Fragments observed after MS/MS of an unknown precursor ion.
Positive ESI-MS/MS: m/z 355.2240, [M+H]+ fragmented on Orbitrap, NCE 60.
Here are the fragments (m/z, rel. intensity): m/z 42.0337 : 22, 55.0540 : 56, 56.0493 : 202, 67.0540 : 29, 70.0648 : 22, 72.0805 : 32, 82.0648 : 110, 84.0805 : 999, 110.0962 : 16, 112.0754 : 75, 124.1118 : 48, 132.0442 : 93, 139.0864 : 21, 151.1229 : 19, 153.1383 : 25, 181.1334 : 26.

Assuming [M+H]+, subtracting the adduct gives 355.2240 - 1.0073 = 354.2167 Da for the neutral.
Candidates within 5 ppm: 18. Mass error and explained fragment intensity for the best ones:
C19H26N6O -0.2 ppm, 100%
C16H27FN6O2 -3.5 ppm, 100%
C17H31N4O2P -4.9 ppm, 100%
Equal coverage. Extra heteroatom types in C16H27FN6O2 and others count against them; C19H26N6O stands (-0.2 ppm, RDBE 10).
Assigned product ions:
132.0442 C8H6NO+, loss of C11H21N5
124.1118 C8H14N+, loss of C11H13N5O
112.0754 C6H10NO+, loss of C13H17N5
84.0805 C5H10N+, loss of C14H17N5O; tetrahydropyridinium (piperidine type)
82.0648 C5H8N+, loss of C14H19N5O
56.0493 C3H6N+, loss of C16H21N5O
55.0540 C4H7+, loss of C15H20N6O
These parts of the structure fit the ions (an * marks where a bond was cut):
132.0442 *Cc1cccc(NC(*)=O)c1
112.0754 *C(=O)N1CCCC(*)C1
55.0540 *CCCC*
With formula C19H26N6O, the structure that explains the spectrum is O=C(Nc1cccc(Cn2cncn2)c1)N1CCCC(N2CCCC2)C1.
